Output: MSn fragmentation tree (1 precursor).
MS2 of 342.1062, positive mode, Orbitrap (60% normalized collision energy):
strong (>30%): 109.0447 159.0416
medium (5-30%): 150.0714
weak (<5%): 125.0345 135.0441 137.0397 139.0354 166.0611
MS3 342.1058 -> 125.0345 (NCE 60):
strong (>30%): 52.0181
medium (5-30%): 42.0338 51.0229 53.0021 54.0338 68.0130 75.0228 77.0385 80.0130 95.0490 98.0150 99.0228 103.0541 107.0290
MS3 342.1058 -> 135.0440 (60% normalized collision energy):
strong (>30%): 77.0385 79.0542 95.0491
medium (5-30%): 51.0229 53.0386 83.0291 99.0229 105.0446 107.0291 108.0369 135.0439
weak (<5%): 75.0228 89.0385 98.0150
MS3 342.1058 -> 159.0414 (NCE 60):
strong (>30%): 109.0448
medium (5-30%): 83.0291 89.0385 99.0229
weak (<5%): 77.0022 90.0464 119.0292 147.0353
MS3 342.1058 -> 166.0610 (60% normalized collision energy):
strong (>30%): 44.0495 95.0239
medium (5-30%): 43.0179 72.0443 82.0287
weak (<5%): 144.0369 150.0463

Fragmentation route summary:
C15H15F3N3O3+ -(C10H10F3NO)-> C5H5N2O2+
C15H15F3N3O3+ -(C7H9N3O3)-> C8H6F3+
C15H15F3N3O3+ -(C8H7F3O)-> C7H8N3O2+
{"adduct": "[M+H]+", "formula": "C15H14F3N3O3", "smiles": "CN(Cc1ccccc1C(F)(F)F)C(=O)Cn1cc(C(=O)O)cn1"}
